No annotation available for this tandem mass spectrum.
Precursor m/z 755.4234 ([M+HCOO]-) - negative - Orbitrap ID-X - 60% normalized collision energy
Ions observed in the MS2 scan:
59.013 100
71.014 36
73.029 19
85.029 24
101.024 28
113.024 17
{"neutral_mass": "710.4241", "precursor_ion": "C39H63O14-", "fragments": "113.024 C5H5O3-, 101.024 C4H5O3-, 85.029 C4H5O2-, 73.029 C3H5O2-, 71.014 C3H3O2-, 59.013 C2H3O2-", "diagnostic_ions": "113.024 = hexuronic-acid or hexose ring fragment, 59.013 = acetate or sugar cross-ring ion", "formula": "C38H62O12", "rdbe": "8", "class": "Lipids and lipid-like molecules > Steroids and steroid derivatives > Steroidal glycosides", "groups": "ester; ketone; alcohol; glycoside; steroid-type tetracycle", "smiles": "CC(=O)OC1CC2(C)C3CC=C4C(CC(OC5OC(CO)C(O)C(O)C5O)C(O)C4(C)C)C3(C)CCC2(C)C1C(C)(O)C(=O)CCC(C)(C)O"}
